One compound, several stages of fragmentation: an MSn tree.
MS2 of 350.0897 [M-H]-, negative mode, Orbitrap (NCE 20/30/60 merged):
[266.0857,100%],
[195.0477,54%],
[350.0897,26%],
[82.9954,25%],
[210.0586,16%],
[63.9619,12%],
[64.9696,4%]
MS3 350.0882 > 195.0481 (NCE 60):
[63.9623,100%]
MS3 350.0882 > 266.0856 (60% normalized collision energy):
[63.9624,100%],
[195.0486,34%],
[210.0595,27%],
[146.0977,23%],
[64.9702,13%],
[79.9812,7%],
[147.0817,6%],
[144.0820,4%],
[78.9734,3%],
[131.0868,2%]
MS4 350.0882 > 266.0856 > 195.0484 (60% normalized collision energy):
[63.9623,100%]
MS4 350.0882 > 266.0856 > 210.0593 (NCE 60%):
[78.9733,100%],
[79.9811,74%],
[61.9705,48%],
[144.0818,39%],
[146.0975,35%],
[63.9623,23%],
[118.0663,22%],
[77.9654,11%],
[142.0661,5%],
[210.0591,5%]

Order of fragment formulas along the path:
C17H20NO3S2- -(C7H9NOS)-> C10H11O2S-
C17H20NO3S2- -(C4H4S)-> C13H16NO3S- -(C3H5NO)-> C10H11O2S-
C17H20NO3S2- -(C4H4S)-> C13H16NO3S- -(C3H4O)-> C10H12NO2S-
- Give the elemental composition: C17H21NO3S2
- Can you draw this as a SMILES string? c1(C(C)(O)CNS(=O)(=O)c2ccc3c(c2)CCCC3)cccs1
